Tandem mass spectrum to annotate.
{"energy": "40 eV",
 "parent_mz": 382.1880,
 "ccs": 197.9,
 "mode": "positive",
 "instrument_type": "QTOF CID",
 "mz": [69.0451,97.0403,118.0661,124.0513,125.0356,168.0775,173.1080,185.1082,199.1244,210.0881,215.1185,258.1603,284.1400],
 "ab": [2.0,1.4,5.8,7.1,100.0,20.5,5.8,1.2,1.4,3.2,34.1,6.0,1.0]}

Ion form [M+H]+; neutral M computed as 382.1880 - 1.0073 = 381.1807.
Considering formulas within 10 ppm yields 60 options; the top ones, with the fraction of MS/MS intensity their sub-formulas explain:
C12H25ClFN9O2 +0.9 ppm, 100%
C17H24FN5O4 -1.3 ppm, 100%
C20H23N5O3 +1.7 ppm, 100%
C15H24ClN9O +3.9 ppm, 100%
C14H24N9O2P +4.4 ppm, 100%
Tied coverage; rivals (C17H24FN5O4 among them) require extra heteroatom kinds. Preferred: C20H23N5O3, +1.7 ppm, RDBE 12.
Key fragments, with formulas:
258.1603 C15H20N3O+, loss of C5H4N2O2
215.1185 C13H15N2O+, loss of C7H9N3O2
210.0881 C9H12N3O3+, loss of C11H12N2
173.1080 C11H13N2+, loss of C9H11N3O3
168.0775 C7H10N3O2+, loss of C13H14N2O
125.0356 C5H5N2O2+, loss of C15H19N3O
124.0513 C5H6N3O+, loss of C15H18N2O2
The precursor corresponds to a C20H23N5O3 species with structure Cc1nn(-c2ccccc2)c(C)c1C1COCCN1C(=O)c1cn(C)c(=O)[nH]1.
